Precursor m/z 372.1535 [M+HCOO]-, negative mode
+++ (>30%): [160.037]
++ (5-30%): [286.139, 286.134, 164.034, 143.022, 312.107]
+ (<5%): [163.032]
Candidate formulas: C16H20F3N3O (-1.7 ppm), C13H29NO4S2 (+4.6 ppm), C16H26ClN3S (+5.2 ppm), C14H22FN5OS (+7.3 ppm); 35 CHNOPSFCl formulas within 10 ppm
Best-fit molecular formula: C16H20F3N3O
Structural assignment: NC1CC12CCC(NC(=O)Cc1cnccc1C(F)(F)F)CC2
Name: N-{1-aminospiro[2.5]octan-6-yl}-2-[4-(trifluoromethyl)pyridin-3-yl]acetamide
Instrument: Bruker timsTOF Pro 2
CE: 40 eV
Collision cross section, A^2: 185.4
